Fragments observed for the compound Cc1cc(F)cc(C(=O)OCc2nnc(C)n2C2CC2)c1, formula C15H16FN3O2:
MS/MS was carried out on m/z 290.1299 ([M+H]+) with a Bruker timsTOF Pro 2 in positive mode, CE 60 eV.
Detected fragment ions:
<moz>78.035 83.029 89.039 109.045 136.087 137.040</moz>
<int>0.052 0.355 0.040 1.000 0.028 0.103</int>
CCS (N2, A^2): 169.5
